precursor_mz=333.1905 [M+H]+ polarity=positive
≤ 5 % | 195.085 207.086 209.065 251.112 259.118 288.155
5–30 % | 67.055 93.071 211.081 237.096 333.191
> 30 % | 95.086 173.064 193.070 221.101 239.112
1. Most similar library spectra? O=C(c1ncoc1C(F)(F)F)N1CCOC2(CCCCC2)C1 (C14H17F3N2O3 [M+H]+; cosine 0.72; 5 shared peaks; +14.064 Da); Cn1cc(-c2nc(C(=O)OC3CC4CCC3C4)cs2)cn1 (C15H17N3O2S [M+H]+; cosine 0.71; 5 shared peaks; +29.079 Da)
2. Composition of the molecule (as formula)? C15H23F3N4O
3. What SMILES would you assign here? CCn1c(CC(F)(F)F)nnc1N1CCOC2(CCCCC2)C1
4. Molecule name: 4-[4-ethyl-5-(2,2,2-trifluoroethyl)-4H-1,2,4-triazol-3-yl]-1-oxa-4-azaspiro[5.5]undecane
5. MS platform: Bruker timsTOF Pro 2
6. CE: 40 eV
7. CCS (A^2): 174.1
